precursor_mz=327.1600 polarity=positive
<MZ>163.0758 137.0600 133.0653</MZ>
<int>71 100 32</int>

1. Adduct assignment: [M+H-2H2O]+
2. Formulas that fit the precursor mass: C15H29F3O4S (0.0 ppm), C21H30OS2 (+0.1 ppm), C20H26O6 (+2.5 ppm); 33 CHNOPSFCl formulas within 5 ppm
3. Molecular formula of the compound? C20H26O6
4. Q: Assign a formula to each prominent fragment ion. 163.0758 C10H11O2+; 137.0600 C8H9O2+; 133.0653 C9H9O+
5. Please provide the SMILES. COc1cc(CC(CO)C(CO)Cc2ccc(O)c(OC)c2)ccc1O
6. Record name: Secoisolariciresinol
7. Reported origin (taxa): Vitis vinifera, Taxus wallichiana and others
8. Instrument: Orbitrap ID-X
9. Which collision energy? NCE 30
